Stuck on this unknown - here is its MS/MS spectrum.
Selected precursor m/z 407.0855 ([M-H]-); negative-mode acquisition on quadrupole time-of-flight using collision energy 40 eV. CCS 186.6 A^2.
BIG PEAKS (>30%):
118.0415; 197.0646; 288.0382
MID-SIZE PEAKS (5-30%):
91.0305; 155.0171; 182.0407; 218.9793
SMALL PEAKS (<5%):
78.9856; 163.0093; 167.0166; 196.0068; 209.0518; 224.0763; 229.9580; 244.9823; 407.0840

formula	C17H20N4O4S2
smiles	N(C(CCC)c1nnc2ccccn12)S(=O)(=O)c1cccc(S(C)(=O)=O)c1
